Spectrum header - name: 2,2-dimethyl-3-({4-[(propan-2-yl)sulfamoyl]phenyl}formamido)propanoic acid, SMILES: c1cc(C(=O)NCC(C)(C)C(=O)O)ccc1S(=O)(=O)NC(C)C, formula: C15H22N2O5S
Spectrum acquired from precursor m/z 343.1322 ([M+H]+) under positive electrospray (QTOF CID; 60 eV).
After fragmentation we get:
intense (>30%): 75.0232 [C6H3+]; 77.0389 [C6H5+]; 92.0500 [C6H6N+]; 93.0341; 105.0341 [C7H5O+]; 120.0452 [C7H6NO+]; 121.0293; 162.0920 [C10H12NO+]; 184.0086. moderate (5-30%): 65.0392 [C5H5+]; 74.0156 [C6H2+]; 108.0452 [C6H6NO+]; 109.0296 [C6H5O2+]; 119.0729; 138.9857 [C6H3O2S+]; 156.0125 [C6H6NO2S+]; 183.0356 [C8H9NO2S+]; 226.0533 [C10H12NO3S+]. faint (<5%): 104.0263 [C7H4O+].
CCS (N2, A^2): 188.0
